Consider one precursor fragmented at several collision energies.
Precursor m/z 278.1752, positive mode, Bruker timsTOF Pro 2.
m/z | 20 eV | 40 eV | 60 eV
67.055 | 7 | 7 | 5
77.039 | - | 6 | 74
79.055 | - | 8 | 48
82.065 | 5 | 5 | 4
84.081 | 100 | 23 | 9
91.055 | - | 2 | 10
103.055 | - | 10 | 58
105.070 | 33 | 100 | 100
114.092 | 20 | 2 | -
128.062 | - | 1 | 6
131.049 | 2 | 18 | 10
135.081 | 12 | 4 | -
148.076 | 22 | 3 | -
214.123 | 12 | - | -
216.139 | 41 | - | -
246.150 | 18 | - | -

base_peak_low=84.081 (C5H10N+); base_peak_high=105.070 (C8H9+)
Ion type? [M+H]+
Chemical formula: C16H23NO3
Record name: N-[(1R,2S)-2-(methoxymethyl)cyclobutyl]-2-[3-(methoxymethyl)phenyl]acetamide
Structure, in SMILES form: COCc1cccc(CC(=O)NC2CCC2COC)c1
